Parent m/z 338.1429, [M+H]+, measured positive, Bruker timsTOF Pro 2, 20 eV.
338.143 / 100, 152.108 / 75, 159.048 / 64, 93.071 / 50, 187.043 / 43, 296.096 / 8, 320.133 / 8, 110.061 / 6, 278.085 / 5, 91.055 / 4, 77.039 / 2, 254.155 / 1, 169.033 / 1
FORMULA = C17H23NO4S
FRAGMENTS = 320.133 C17H22NO3S+; 296.096 C14H18NO4S+; 278.085 C14H16NO3S+; 187.043 C8H11O3S+; 159.048 C7H11O2S+; 152.108 C9H14NO+; 110.061 C6H8NO+; 93.071 C7H9+
NEUTRAL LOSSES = H2O (water) to 320.133; C3H6 (propene) to 296.096
RDBE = 7
SMILES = CCCOc1ccccc1NC(=O)C1CC12CCS(=O)(=O)CC2
